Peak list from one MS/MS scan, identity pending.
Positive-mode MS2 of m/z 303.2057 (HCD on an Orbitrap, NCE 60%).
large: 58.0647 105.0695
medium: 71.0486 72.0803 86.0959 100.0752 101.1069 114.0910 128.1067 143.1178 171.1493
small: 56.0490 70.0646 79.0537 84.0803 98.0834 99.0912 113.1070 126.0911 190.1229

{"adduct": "[M+H]+", "neutral_mass": "302.1994", "precursor_ion": "C18H27N2O2+", "formula": "C18H26N2O2", "rdbe": "7", "smiles": "Cc1cccc(CC(=O)N2CCCN(C3CCOC3)CC2)c1"}
